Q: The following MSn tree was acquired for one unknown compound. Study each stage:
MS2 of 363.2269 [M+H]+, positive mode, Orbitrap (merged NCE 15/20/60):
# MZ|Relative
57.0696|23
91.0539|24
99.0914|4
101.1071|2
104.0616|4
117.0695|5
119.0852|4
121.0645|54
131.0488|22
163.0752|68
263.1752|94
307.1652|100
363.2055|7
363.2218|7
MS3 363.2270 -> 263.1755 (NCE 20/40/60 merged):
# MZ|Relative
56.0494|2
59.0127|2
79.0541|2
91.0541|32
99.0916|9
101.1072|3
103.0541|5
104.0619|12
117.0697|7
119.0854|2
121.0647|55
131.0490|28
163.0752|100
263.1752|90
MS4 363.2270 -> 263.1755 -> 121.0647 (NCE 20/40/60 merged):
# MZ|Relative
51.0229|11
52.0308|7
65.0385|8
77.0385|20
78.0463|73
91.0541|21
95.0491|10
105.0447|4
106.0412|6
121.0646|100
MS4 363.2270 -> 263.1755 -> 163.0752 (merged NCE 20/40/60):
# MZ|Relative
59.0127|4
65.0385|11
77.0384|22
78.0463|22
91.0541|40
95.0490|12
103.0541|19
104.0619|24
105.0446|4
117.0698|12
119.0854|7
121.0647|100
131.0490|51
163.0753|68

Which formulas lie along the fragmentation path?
C20H31N2O4+ -(C5H8O2)-> C15H23N2O2+ -(C7H14N2O)-> C8H9O+
C20H31N2O4+ -(C5H8O2)-> C15H23N2O2+ -(C5H12N2)-> C10H11O2+
Q: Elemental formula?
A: C20H30N2O4
Q: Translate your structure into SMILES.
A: COC(=O)Cc1ccc(CN2CCN(C(=O)OC(C)(C)C)C(C)C2)cc1
